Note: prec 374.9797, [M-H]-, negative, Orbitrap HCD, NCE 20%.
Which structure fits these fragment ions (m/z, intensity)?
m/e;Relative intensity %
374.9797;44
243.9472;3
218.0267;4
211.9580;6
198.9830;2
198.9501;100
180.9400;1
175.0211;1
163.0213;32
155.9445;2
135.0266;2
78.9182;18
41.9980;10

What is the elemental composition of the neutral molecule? C16H13BrN2O2S. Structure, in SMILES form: O=C(NCC(c1ccsc1)c1ccco1)c1cncc(Br)c1.
